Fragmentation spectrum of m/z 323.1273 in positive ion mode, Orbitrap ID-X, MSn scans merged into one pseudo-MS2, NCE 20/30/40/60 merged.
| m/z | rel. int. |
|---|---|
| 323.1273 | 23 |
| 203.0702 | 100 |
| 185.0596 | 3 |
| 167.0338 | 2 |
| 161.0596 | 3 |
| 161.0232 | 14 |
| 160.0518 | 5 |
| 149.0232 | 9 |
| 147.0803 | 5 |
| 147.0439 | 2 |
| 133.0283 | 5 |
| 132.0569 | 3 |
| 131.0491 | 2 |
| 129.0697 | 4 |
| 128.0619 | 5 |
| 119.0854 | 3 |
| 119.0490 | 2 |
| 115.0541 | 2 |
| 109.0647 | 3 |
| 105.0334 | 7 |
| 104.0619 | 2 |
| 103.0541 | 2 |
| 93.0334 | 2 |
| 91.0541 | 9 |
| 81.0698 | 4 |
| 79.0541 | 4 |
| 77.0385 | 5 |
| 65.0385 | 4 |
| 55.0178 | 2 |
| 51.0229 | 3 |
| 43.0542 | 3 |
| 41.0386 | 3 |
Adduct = [M+H]+
Neutral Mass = 322.1205
Formula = C20H18O4
Fragments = 203.0702 C12H11O3+, 161.0232 C9H5O3+, 147.0803 C10H11O+, 105.0334 C7H5O+, 91.0541 C7H7+
Diagnostic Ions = 105.0334 = benzoyl, 91.0541 = benzyl/tropylium, 77.0385 = phenyl
Class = Phenylpropanoids and polyketides > Linear 1,3-diarylpropanoids
Np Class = Shikimates and Phenylpropanoids; Flavonoids
Name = Isobavachromene
Smiles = CC1(C)C=Cc2c(ccc(C(=O)C=Cc3ccc(O)cc3)c2O)O1
Main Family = Moraceae
